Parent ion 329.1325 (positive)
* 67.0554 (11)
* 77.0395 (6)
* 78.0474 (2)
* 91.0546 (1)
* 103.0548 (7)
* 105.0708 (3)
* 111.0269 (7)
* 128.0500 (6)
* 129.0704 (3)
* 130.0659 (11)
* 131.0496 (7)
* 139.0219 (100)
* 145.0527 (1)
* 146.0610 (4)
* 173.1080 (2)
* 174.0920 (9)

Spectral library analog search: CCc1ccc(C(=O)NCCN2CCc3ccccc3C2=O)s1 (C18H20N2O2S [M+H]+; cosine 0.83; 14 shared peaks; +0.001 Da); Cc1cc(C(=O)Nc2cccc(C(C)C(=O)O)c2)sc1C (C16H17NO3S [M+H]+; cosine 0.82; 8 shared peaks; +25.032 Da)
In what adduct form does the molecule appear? [M+H]+
Possible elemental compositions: C18H20N2O2S (+2.1 ppm), C17H22ClFO3 (+3.3 ppm), C9H19F2N6O3P (+8.5 ppm), C10H18F6N2O3 (+9.3 ppm); 60 CHNOPSFCl formulas within 10 ppm
Empirical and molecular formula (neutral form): C18H20N2O2S
What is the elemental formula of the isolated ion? C18H21N2O2S+
What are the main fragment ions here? 174.0920 C11H12NO+; 139.0219 C7H7OS+; 130.0659 C9H8N+
Connectivity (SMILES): Cc1cc(C(=O)NCCN2CCc3ccccc3C2=O)sc1C
Instrument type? Bruker timsTOF Pro 2
CE: 60 eV
Collision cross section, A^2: 180.3
